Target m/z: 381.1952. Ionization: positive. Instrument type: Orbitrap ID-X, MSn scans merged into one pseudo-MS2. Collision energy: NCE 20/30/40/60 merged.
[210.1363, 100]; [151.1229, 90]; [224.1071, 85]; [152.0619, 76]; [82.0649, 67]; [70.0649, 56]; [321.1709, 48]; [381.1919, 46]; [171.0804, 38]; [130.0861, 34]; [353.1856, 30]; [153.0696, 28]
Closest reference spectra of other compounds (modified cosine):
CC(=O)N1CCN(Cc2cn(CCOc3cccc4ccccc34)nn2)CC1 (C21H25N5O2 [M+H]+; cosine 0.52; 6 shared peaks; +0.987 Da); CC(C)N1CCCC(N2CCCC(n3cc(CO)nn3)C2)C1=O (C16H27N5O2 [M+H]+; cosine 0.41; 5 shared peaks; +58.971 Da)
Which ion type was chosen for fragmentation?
[M+NH4]+
Q: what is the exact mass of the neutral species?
363.1617
Formulas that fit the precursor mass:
C18H25N3O3S (-0.8 ppm), C10H27ClFN7O2S (-1.6 ppm), C12H26N7O2PS (+2.0 ppm), C18H23ClFN5 (-3.4 ppm), C20H26ClNO3 (+3.5 ppm); 33 CHNOPSFCl formulas within 5 ppm
Write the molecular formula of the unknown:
C18H25N3O3S
What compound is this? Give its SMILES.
Cc1ccccc1-n1ncc(C(=O)N(C)CC(C)(C)S(C)(=O)=O)c1C
